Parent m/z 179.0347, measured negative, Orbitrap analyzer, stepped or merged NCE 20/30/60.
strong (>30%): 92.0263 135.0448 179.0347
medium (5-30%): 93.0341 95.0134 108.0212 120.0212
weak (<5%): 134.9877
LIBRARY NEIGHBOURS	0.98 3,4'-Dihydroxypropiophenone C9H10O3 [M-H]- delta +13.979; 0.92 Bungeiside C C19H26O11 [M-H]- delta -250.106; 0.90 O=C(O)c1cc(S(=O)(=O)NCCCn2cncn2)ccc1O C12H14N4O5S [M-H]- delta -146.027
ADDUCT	[M-H]-
CANDIDATE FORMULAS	C7H10F2OS (-0.4 ppm), C9H8O4 (-1.6 ppm), C4H9ClN4O2 (+3.2 ppm)
FORMULA	C9H8O4
PRECURSOR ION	C9H7O4-
FRAGMENTS	135.0448 C8H7O2-; 120.0212 C7H4O2-; 108.0212 C6H4O2-; 93.0341 C6H5O-; 92.0263 C6H4O-
NEUTRAL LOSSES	CO2 (carbon dioxide) to 135.0448
SMILES	CC(=O)c1ccc(O)c(C(=O)O)c1
NAME	5-Acetylsalicylic acid
